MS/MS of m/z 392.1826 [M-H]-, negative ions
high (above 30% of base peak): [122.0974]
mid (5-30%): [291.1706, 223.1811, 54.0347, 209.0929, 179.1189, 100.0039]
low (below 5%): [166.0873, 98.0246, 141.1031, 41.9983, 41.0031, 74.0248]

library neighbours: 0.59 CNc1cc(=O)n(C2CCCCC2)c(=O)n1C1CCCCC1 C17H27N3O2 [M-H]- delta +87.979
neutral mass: 393.1900
formula: C19H27N3O6
fragments: 291.1706 C16H23N2O3-; 223.1811 C13H23N2O-; 122.0974 C8H12N-
diagnostic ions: 41.9983 = cyanate
class: Amino acids, peptides, and analogues
smiles: N(CC(=O)O)C(=O)C1C(=O)N(C2CCCCC2)C(=O)N(C2CCCCC2)C1=O
name: Daprodustat
instrument: Orbitrap ID-X
collision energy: 60% (normalized)
